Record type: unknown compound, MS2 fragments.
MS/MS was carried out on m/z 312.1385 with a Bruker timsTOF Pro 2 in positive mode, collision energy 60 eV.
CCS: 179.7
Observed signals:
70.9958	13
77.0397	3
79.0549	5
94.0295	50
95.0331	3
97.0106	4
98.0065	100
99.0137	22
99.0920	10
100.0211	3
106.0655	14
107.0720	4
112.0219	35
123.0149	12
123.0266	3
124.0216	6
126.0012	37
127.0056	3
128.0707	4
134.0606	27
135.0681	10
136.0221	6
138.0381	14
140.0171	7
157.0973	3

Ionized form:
[M+H]+
Neutral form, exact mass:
311.1304
Can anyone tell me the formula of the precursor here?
C14H22N3O3S+
Assign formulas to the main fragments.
138.0381 C7H8NS+; 126.0012 C5H4NOS+; 112.0219 C5H6NS+; 98.0065 C4H4NS+; 94.0295 C5H4NO+
Q: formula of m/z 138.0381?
C7H8NS+
If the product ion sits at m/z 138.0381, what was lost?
C7H14N2O3
Provide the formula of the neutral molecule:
C14H21N3O3S
Sum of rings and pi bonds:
6
Which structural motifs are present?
amide; alcohol; tertiary amine; piperazine; thiazole
Write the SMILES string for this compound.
OCC(=O)N1CCN(Cc2cnc(C3CCCO3)s2)CC1
Q: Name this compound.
2-hydroxy-1-(4-{[2-(oxolan-2-yl)-1,3-thiazol-5-yl]methyl}piperazin-1-yl)ethan-1-one
